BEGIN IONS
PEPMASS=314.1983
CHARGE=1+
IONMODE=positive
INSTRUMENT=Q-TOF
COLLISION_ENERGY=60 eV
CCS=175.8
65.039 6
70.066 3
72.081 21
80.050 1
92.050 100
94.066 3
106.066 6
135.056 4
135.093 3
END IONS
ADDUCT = [M+H]+
FORMULA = C17H23N5O
SMILES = CN(C)CCN(Cc1cccnc1)C(=O)NCc1cccnc1
NAME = 3-[2-(dimethylamino)ethyl]-1,3-bis[(pyridin-3-yl)methyl]urea
